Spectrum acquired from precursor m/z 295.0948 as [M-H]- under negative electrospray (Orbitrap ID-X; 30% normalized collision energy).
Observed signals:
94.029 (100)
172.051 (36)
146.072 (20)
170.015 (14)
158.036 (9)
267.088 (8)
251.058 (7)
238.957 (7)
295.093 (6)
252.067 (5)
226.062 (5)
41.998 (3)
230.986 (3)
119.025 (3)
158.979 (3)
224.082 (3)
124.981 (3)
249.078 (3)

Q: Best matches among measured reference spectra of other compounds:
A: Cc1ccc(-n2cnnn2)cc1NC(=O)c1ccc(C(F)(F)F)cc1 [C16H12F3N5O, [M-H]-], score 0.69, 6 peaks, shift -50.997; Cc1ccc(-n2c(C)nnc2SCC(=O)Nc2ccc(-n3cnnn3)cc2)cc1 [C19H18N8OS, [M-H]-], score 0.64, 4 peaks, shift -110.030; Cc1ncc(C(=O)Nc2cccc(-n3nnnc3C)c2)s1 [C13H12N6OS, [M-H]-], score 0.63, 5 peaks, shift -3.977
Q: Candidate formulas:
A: C14H12N6O2 (-0.3 ppm), C14H20N2OS2 (+1.3 ppm), C13H22ClFO2S (+2.6 ppm), C19H14F2O (+2.7 ppm); 24 CHNOPSFCl formulas within 5 ppm
Q: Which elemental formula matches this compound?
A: C14H12N6O2
Q: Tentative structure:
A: Cc1nnnn1-c1cccc(NC(=O)c2ccc(=O)[nH]c2)c1
Q: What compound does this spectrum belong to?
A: 6-hydroxy-N-[3-(5-methyl-1H-1,2,3,4-tetrazol-1-yl)phenyl]pyridine-3-carboxamide
